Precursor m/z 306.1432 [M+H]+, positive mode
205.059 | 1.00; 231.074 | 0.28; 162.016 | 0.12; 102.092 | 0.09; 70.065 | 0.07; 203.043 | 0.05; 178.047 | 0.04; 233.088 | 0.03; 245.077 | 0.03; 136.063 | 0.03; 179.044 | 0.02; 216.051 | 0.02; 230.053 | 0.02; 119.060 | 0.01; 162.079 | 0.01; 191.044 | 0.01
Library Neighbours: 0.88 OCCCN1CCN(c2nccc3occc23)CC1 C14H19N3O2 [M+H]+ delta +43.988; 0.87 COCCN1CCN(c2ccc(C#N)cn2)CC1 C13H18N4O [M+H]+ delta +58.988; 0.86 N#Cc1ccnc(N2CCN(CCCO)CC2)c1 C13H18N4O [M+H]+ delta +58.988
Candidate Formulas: C15H22ClF2NO (+0.4 ppm), C10H20ClN7O2 (-2.5 ppm), C13H18F3N3O2 (+2.7 ppm), C18H21ClFN (+4.2 ppm), C12H20FN3O5 (-9.1 ppm); 24 CHNOPSFCl formulas within 10 ppm
Formula: C13H18F3N3O2
Smiles: COCCN1CCN(c2ccc(OC(F)(F)F)cn2)CC1
Instrument: Bruker timsTOF Pro 2
Collision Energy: 40 eV
Ccs: 167.6
